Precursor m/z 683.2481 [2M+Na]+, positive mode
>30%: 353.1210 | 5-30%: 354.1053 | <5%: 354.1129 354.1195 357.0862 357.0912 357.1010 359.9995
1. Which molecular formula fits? C17H16F2N4O
2. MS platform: Bruker timsTOF Pro 2
3. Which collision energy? 20 eV
4. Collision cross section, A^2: 247.4
